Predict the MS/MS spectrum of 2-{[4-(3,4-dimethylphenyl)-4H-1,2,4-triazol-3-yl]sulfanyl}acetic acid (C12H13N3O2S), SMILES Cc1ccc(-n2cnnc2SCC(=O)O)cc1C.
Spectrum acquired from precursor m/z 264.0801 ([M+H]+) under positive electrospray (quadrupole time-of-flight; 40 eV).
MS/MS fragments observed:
strong (>30%): 164.053 204.060 [C10H10N3S+]
medium (5-30%): 159.093 105.070 [C8H9+] 218.075 [C11H12N3S+] 145.078 160.099 157.081
CCS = 158.3
